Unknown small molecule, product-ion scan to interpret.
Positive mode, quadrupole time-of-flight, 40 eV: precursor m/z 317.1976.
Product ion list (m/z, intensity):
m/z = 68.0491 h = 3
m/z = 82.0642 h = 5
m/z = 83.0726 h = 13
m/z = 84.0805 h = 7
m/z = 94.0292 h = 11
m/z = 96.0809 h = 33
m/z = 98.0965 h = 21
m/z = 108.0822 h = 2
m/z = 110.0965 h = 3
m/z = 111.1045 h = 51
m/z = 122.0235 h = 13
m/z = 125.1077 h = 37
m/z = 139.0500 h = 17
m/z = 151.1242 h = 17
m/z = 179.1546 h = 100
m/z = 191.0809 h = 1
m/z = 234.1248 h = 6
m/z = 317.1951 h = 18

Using [M+H]+, the arithmetic 317.1976 - 1.0073 gives 316.1903 Da for M.
Candidate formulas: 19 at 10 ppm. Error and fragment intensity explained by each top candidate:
C17H24N4O2 +1.3 ppm, 98%
C14H25FN4O3 -2.4 ppm, 94%
C12H25ClN8 +4.0 ppm, 98%
C15H29N2O3P -4.0 ppm, 94%
Explained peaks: C17H24N4O2 ties C12H25ClN8. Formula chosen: C17H24N4O2 (+1.3 ppm, RDBE 8).
Fragment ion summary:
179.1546 C11H19N2+, loss of C6H6N2O2
151.1242 C9H15N2+, loss of C8H10N2O2
139.0500 C6H7N2O2+, loss of C11H18N2
125.1077 C7H13N2+, loss of C10H12N2O2
111.1045 C7H13N+, loss of C10H12N3O2
98.0965 C6H12N+, loss of C11H13N3O2
96.0809 C6H10N+, loss of C11H15N3O2
Pieces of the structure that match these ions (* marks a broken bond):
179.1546 *C1CCN(CCC(C)(C)C#N)CC1
139.0500 *Oc1ccnc(C(N)=O)c1
111.1045 *CCN1CCC(*)CC1
98.0965 *CCC(C)(C)C#N
So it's CC(C)(C#N)CCN1CCC(Oc2ccnc(C(N)=O)c2)CC1, which fits C17H24N4O2.
